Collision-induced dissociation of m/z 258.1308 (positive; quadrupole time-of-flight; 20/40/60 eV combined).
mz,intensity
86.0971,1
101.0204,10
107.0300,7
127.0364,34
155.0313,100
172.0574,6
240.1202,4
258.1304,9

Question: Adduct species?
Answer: [M+H]+
Question: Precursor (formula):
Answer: C13H18F2NO2+
Question: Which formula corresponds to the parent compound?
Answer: C13H17F2NO2
Question: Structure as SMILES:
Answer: Cc1cc(C(=O)NC(CO)C(C)C)c(F)cc1F
Question: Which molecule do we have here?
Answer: 2,4-difluoro-N-[(2S)-1-hydroxy-3-methylbutan-2-yl]-5-methylbenzamide
